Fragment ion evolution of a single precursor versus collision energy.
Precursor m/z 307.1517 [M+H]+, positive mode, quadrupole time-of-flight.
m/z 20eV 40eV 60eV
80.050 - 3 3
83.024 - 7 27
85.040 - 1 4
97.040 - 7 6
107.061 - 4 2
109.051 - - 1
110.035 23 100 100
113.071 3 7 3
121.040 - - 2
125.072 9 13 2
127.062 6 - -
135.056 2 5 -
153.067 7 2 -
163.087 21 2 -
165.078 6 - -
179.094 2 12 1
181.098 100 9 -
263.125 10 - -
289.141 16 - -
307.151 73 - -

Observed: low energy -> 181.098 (C9H13N2O2+) base peak; high energy -> 110.035 (C4H4N3O+) base peak.
- For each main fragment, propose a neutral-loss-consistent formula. 289.141 C13H17N6O2+, 181.098 C9H13N2O2+, 179.094 C8H11N4O+, 163.087 C9H11N2O+, 125.072 C6H9N2O+, 110.035 C4H4N3O+, 83.024 C3H3N2O+
- Provide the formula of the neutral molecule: C13H18N6O3
- Tentative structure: CCn1cc(OC2COCC2NC(=O)c2cnn(C)n2)cn1
